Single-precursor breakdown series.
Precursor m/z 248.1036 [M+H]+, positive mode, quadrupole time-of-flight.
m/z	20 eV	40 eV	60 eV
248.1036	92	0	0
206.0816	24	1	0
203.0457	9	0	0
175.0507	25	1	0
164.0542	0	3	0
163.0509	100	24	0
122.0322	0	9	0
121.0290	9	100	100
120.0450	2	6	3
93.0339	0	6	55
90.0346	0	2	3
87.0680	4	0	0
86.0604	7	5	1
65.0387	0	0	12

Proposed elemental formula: C12H13N3O3. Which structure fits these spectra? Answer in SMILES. CCNC(=O)COc1ccc(-c2nnco2)cc1. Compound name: N-ethyl-2-[4-(1,3,4-oxadiazol-2-yl)phenoxy]acetamide.
